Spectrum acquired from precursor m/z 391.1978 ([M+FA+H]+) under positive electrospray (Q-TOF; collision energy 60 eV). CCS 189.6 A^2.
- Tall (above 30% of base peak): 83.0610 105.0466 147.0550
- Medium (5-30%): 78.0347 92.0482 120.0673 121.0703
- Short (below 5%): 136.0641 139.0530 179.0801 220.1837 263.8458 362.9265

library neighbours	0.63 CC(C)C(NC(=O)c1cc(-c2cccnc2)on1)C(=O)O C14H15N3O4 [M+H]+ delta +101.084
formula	C18H24N4O3
name	(2R,3R)-N-(2-methoxyethyl)-2-(1-methyl-1H-imidazol-2-yl)-N-[(pyridin-3-yl)methyl]oxolane-3-carboxamide
smiles	COCCN(Cc1cccnc1)C(=O)C1CCOC1c1nccn1C
